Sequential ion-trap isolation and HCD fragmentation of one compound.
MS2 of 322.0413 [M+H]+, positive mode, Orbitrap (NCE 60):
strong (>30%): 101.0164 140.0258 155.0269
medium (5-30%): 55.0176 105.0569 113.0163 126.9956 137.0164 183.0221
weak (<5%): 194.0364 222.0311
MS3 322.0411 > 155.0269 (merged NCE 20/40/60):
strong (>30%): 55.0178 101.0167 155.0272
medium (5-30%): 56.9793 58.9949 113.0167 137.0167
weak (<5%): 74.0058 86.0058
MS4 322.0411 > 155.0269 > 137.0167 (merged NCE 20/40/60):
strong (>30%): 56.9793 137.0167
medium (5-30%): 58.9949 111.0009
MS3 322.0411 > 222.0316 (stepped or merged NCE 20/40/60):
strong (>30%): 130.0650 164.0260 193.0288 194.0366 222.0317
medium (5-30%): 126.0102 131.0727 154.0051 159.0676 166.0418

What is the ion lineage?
C14H13ClN3O2S+ -(C8H6ClNO)-> C6H7N2OS+ -(H2O)-> C6H5N2S+
C14H13ClN3O2S+ -(C3H4N2S)-> C11H9ClNO2+
{"formula": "C14H12ClN3O2S", "smiles": "O=C(Nc1nccs1)C1CC(=O)N(c2cccc(Cl)c2)C1", "name": "1-(3-chlorophenyl)-5-oxo-N-(1,3-thiazol-2-yl)-3-pyrrolidinecarboxamide"}
